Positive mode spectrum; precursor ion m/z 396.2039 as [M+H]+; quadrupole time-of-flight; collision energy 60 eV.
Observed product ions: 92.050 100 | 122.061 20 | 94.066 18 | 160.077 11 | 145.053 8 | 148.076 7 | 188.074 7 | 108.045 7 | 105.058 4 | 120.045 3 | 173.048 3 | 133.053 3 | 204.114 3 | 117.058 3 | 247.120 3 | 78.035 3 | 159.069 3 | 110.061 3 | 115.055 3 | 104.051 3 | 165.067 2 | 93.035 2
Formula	C21H25N5O3
Groups	amide, methoxy, benzene ring, pyridine
Smiles	CCc1c(C(=O)NCc2cccnc2OC)nnn1-c1ccc(OC(C)C)cc1
